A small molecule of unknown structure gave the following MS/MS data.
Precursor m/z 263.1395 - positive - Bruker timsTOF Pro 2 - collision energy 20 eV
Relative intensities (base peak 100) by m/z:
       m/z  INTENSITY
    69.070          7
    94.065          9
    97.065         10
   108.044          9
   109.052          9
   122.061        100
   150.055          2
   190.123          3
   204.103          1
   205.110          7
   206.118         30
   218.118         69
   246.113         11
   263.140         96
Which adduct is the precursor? [M+H]+
Determine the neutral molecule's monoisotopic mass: 262.1317
Report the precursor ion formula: C14H19N2O3+
What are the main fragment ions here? 246.113 C14H16NO3+; 218.118 C13H16NO2+; 206.118 C12H16NO2+; 122.061 C7H8NO+; 97.065 C6H9O+
Any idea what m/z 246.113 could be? C14H16NO3+
Neutral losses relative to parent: H3N (ammonia) to 246.113; CH3NO (formamide (or NH3 + CO)) to 218.118
Chemical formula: C14H18N2O3
Degree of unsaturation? 7
Which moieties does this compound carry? amide, benzene ring
SMILES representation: c1(OCC(N)=O)ccc(NC(=O)C2CCCC2)cc1
